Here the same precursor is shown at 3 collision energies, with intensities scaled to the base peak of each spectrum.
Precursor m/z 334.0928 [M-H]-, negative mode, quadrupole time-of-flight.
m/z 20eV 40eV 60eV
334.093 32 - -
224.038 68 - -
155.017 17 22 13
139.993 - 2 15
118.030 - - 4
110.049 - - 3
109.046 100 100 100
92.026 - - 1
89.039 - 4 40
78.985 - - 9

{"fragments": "224.038 C10H10NO3S-, 155.017 C7H7O2S-, 139.993 C6H4O2S-, 109.046 C7H6F-, 89.039 C7H5-", "formula": "C17H18FNO3S", "smiles": "c1cc(C(C)NC(=O)Cc2cccc(F)c2)ccc1S(C)(=O)=O"}
